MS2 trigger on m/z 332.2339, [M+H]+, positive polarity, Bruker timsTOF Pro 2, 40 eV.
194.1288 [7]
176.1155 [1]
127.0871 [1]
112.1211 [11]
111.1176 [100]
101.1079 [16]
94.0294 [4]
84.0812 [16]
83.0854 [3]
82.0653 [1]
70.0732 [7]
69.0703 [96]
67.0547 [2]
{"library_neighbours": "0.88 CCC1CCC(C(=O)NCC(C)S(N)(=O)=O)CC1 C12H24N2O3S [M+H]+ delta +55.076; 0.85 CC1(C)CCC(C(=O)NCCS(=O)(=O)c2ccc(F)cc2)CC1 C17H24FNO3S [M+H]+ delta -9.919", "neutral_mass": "331.2260", "candidate_formulas": "C19H29N3O2 (+2.0 ppm), C18H34ClNO2 (-3.6 ppm), C14H30ClN7 (+4.5 ppm), C14H29F4N3O (+5.9 ppm), C16H30F5N (-9.7 ppm); 13 CHNOPSFCl formulas within 10 ppm", "formula": "C19H29N3O2", "diagnostic_ions": "84.0812 = tetrahydropyridinium (piperidine type)", "smiles": "CC(C)(C(=O)N1CCC(NC(=O)c2ccc[nH]2)CC1)C1CCCC1", "name": "N-[1-(2-cyclopentyl-2-methylpropanoyl)piperidin-4-yl]-1H-pyrrole-2-carboxamide"}
